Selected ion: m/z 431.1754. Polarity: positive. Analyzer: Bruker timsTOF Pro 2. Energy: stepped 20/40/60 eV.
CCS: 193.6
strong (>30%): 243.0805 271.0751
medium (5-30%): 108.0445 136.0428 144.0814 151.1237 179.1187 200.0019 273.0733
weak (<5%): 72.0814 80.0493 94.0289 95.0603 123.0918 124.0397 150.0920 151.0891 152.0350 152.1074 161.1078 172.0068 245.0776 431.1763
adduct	[M+H]+
precursor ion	C21H27N4O4S+
formula	C21H26N4O4S
rdbe	11
smiles	O=S(=O)(c1ccc(=O)n(CC(=O)NCCc2c[nH]c3ccccc23)c1)N(CC)CC
